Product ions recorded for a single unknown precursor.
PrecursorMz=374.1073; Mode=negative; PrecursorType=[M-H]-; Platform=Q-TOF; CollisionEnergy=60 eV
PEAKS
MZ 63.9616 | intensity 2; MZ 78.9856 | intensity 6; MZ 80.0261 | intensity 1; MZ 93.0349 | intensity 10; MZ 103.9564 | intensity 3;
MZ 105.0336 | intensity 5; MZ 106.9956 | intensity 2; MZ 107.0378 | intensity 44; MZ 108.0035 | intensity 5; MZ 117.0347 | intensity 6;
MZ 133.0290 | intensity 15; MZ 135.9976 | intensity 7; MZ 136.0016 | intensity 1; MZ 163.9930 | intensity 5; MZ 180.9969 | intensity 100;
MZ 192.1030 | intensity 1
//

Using [M-H]-, the arithmetic 374.1073 + 1.0073 gives 375.1146 Da for M.
Formula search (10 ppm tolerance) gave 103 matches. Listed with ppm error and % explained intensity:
C12H21N7O3S2 -0.4 ppm, 100%
C19H21NO5S +1.4 ppm, 100%
C16H22FNO6S -1.6 ppm, 100%
C17H23F2NO2S2 +2.0 ppm, 100%
The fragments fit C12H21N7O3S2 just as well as C19H21NO5S, but the true formula is C19H21NO5S (+1.4 ppm, RDBE 10).
So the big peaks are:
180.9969 C8H5O3S-, loss of C11H15NO2
135.9976 C7H4OS-, loss of C12H16NO4
133.0290 C8H5O2-, loss of C11H15NO3S
107.0378 C6H5NO-, loss of C13H15O4S
93.0349 C6H5O-, loss of C13H15NO4S
Which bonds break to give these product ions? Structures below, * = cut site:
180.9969 *C(=O)c1ccccc1S(C)(=O)=O
107.0378 *Nc1cccc(O*)c1
93.0349 *Oc1cccc(*)c1
Confirmed: CS(=O)(=O)c1ccccc1C(=O)Nc1cccc(OCC2CCCO2)c1 (C19H21NO5S).
